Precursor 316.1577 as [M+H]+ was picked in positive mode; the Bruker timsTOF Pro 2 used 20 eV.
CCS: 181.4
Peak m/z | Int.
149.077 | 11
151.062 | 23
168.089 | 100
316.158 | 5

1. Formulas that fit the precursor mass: C13H27F2NOS2 (+0.7 ppm), C8H25N7O2S2 (-2.2 ppm), C14H23FN3O2P (-2.4 ppm), C16H18FN5O (+2.8 ppm), C16H21N5S (-4.3 ppm); 32 CHNOPSFCl formulas within 10 ppm
2. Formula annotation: C16H18FN5O
3. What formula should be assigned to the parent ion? C16H19FN5O+
4. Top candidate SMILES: O=C(NC1CCCc2ccc(F)cc21)c1nc2n(n1)CCCN2
5. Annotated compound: N-[(1R)-7-fluoro-1,2,3,4-tetrahydronaphthalen-1-yl]-4H,5H,6H,7H-[1,2,4]triazolo[1,5-a]pyrimidine-2-carboxamide
